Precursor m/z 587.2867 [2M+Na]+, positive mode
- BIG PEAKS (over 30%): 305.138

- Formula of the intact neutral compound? C16H18N4O
- What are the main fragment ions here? 305.138 C16H18N4NaO+
- What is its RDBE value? 10
- MS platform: Bruker timsTOF Pro 2
- Energy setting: 20 eV
- Collision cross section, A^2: 234.2
